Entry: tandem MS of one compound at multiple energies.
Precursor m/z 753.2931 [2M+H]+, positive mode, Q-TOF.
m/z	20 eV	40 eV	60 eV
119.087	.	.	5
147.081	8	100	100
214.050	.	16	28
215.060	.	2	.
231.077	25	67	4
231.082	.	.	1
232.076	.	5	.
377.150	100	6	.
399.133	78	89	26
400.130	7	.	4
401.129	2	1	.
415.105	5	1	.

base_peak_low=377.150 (C22H21N2O4+); base_peak_high=147.081 (C10H11O+)
FRAGMENTS	377.150 C22H21N2O4+, 231.077 C12H11N2O3+, 214.050 C12H8NO3+, 147.081 C10H11O+
FORMULA	C22H20N2O4
NAME	N-(3-{[(4S)-8-methyl-3,4-dihydro-2H-1-benzopyran-4-yl]carbamoyl}phenyl)furan-2-carboxamide
SMILES	Cc1cccc2c1OCCC2NC(=O)c1cccc(NC(=O)c2ccco2)c1
